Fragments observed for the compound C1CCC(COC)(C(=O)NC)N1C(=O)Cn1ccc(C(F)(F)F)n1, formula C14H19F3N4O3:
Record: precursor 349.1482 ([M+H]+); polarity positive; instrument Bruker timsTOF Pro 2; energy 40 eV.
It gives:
Product m/z	Int. [%]	label
82.066	16	C5H8N+
94.066	5	C6H8N+
113.084	7
114.092	100	C6H12NO+
126.092	15	C7H12NO+
149.033	30	C5H4F3N2+
258.085	6	C11H11F3N3O+
290.112	7	C12H15F3N3O2+
